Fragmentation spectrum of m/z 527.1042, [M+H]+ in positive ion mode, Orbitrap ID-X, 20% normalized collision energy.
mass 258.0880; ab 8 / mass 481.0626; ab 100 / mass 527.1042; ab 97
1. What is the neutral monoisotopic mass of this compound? 526.0968
2. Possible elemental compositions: C24H17ClF2N6O4 (+0.3 ppm), C27H18F4N2O3S (-1.0 ppm), C11H21ClF6N8O5S (+4.0 ppm); 347 CHNOPSFCl formulas within 5 ppm
3. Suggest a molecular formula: C24H17ClF2N6O4
4. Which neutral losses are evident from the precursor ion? C2H6O (ethanol) to 481.0626
5. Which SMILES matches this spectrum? c1cccc(-n2ncc(C(=O)OCC)c2NC(=O)c2cc3nc(-c4ccco4)cc(C(F)(F)Cl)n3n2)c1
6. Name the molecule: Mycro3
